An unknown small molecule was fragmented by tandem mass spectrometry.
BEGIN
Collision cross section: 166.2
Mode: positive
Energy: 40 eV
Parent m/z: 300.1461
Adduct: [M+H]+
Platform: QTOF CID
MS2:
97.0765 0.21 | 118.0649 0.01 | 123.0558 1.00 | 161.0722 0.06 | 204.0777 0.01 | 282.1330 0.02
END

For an [M+H]+ ion, the uncharged species has mass 300.1461 - 1.0073 = 299.1388 Da.
Mass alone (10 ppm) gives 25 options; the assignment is C15H17N5O2, error +2.0 ppm, RDBE 10.
So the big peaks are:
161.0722 C9H9N2O+, loss of C6H9N3O
123.0558 C6H7N2O+, loss of C9H11N3O
97.0765 C5H9N2+, loss of C10H9N3O2
Structure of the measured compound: 1,5-dimethyl-N-[3-(2-oxoimidazolidin-1-yl)phenyl]-1H-pyrazole-4-carboxamide, C15H17N5O2, Cc1c(C(=O)Nc2cccc(N3CCNC3=O)c2)cnn1C.
